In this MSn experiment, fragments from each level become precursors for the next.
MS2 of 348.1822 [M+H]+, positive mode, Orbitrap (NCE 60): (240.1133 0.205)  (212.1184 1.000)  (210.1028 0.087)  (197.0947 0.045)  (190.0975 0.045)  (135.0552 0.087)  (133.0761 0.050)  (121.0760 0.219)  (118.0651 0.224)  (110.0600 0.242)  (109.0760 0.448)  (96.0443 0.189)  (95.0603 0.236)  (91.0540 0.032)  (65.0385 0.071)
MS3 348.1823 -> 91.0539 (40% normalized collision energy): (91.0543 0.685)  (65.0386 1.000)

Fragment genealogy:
C20H22N5O+ -(C13H15N5O)-> C7H7+
1. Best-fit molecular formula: C20H21N5O
2. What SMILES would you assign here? Cc1cccc(-c2nnc3n2CC(C(=O)Nc2cc(C)ccn2)CC3)c1
